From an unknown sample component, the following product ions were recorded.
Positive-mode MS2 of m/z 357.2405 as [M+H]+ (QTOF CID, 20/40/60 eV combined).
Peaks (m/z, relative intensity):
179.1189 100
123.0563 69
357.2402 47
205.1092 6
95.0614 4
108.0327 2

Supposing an [M+H]+ ion, M works out to 357.2405 - 1.0073 = 356.2332 Da.
26 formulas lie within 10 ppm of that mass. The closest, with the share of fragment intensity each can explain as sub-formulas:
C16H29FN6O2 -1.1 ppm, 100%
C11H30ClFN10 +1.3 ppm, 98%
C19H28N6O +2.1 ppm, 100%
C18H32N2O5 +5.9 ppm, 97%
Fragment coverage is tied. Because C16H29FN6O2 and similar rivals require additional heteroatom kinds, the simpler C19H28N6O is chosen (+2.1 ppm; RDBE 9).
Annotated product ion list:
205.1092 C10H13N4O+, loss of C9H16N2
179.1189 C10H15N2O+, loss of C9H14N4
123.0563 C6H7N2O+, loss of C13H22N4
95.0614 C5H7N2+, loss of C14H22N4O
The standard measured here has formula C19H28N6O and structure CCc1c(C(=O)N2CCCC(c3ccnc(N)n3)C2)cnn1CC(C)C.
